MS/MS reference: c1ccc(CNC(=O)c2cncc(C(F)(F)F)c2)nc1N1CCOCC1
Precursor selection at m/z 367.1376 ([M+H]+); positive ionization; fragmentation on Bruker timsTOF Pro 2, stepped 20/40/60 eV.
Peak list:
Big peaks: 367.1388 [C17H18F3N4O2+] 177.1027 [C10H13N2O+]. Mid-size peaks: 133.0764 [C8H9N2+] 106.0655 120.0713 146.0216 [C6H3F3N+] 134.0773 132.0699.
Collision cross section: 185.1
